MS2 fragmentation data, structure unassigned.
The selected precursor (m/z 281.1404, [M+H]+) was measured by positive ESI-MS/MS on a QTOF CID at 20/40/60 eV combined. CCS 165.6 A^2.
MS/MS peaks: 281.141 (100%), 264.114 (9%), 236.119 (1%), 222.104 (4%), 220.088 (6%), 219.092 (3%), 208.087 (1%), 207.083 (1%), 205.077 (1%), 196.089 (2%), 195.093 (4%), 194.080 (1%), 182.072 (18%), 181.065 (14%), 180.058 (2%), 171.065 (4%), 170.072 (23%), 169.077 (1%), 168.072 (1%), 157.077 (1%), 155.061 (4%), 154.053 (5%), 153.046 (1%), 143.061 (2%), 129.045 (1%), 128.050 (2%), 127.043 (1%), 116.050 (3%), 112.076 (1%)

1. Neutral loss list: H3N (ammonia) to 264.114
2. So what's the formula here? C16H16N4O
3. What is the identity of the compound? 2-[1-(3-cyanoquinolin-4-yl)pyrrolidin-3-yl]acetamide
4. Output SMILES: N#Cc1cnc2ccccc2c1N1CCC(CC(N)=O)C1
